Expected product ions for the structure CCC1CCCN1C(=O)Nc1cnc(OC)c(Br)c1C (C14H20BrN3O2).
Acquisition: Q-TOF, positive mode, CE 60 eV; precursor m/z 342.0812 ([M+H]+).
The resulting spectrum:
# >30%
121.040, 199.958, 227.953
# 5-30%
135.056, 149.035, 163.051, 171.963, 182.956, 198.951, 242.977
# <5%
78.034, 93.046, 133.040, 155.945, 210.951
